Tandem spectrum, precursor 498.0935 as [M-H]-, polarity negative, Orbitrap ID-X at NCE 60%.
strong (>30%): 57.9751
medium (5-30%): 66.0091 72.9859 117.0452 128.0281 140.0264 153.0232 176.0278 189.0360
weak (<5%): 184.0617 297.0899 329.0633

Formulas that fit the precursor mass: C22H22ClN7OS2 (-1.6 ppm), C16H18ClF4N7O5 (+2.7 ppm), C16H19Cl2F4N9O (-3.6 ppm); 231 CHNOPSFCl formulas within 5 ppm
Neutral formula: C22H22ClN7OS2
Product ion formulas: 329.0633 C16H14ClN4S-; 57.9751 CNS-
Which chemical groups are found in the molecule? amide, aniline nitrogen, thioether, benzene ring, aryl chloride
Predicted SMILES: CCc1nnc(NC(=O)CSc2nnc(CNc3ccc(C)c(Cl)c3)n2-c2ccccc2)s1
